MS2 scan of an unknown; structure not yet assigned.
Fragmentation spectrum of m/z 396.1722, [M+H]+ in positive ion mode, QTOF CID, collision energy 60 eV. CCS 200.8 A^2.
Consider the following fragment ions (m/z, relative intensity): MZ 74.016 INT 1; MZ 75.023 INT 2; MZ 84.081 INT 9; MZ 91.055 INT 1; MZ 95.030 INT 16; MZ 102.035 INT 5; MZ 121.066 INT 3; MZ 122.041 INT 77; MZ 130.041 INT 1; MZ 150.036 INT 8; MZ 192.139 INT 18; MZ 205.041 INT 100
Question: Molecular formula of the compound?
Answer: C22H22FN3O3
Question: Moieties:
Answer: amide, phenol, methoxy, benzene ring, piperidine, pyrazole, aryl fluoride
Question: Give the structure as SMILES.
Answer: COc1cccc(C2CCN(C(=O)c3nn(-c4ccccc4F)cc3O)CC2)c1
